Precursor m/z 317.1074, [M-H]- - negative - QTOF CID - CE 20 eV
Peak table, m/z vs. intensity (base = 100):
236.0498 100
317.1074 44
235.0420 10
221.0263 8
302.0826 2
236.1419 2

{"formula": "C15H18N4O2S", "smiles": "COc1ccc(-c2nnc(SC(C)CCC#N)[nH]2)c(OC)c1"}
